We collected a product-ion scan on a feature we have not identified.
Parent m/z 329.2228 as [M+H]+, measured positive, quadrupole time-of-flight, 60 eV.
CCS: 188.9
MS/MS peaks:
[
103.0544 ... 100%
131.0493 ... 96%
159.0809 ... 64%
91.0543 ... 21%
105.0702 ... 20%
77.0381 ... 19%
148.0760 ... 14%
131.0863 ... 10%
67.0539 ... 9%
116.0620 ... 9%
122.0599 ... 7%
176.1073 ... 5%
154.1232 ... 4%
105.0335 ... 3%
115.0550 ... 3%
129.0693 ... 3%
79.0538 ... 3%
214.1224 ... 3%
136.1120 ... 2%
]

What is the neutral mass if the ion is [M+H]+? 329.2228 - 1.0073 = 328.2155 Da.
10 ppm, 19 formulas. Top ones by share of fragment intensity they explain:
C20H28N2O2 +1.4 ppm, 100%
C15H29ClN6 +4.0 ppm, 67%
C13H25FN8O +6.1 ppm, 59%
Final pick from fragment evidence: C20H28N2O2, at +1.4 ppm, RDBE 8.
Going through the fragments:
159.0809 C11H11O+, loss of C9H18N2O
131.0493 C9H7O+, loss of C11H22N2O
105.0702 C8H9+, loss of C12H20N2O2
103.0544 C8H7+, loss of C12H22N2O2
91.0543 C7H7+, loss of C13H22N2O2; benzyl/tropylium
Annotated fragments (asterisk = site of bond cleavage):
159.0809 *C(=O)c1cccc(C2CCC2)c1
The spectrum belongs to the C20H28N2O2 compound C1(NC(=O)c2cccc(C3CCC3)c2)CCCC1N1CCC(O)C1.
Stereoisomers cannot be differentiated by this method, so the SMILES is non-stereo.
